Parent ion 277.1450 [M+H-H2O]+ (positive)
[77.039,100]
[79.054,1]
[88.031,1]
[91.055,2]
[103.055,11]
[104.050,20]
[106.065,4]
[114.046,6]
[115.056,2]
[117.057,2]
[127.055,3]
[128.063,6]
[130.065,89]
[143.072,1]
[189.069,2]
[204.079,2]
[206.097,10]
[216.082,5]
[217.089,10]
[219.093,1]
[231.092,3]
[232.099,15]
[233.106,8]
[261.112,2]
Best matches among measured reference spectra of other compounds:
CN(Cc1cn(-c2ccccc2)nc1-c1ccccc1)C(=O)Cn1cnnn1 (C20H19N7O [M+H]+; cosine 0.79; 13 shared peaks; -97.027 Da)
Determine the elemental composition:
C17H18N4O
Which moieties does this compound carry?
alcohol; aniline nitrogen; benzene ring
What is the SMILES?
CC(Nc1cccc(CO)c1)c1cn(-c2ccccc2)nn1
Instrument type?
Bruker timsTOF Pro 2
Collision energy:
60 eV
Collision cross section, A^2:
164.9
